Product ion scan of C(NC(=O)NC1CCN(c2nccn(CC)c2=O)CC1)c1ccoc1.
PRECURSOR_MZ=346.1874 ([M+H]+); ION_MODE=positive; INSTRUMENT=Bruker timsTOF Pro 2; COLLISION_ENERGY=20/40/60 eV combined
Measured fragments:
W (0-5%) | 81.034 97.040 204.114 223.157 346.188
M (5-30%) | 124.051 150.067 178.098 206.130
S (30-100%) | 152.083 249.136
CCS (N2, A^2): 182.4
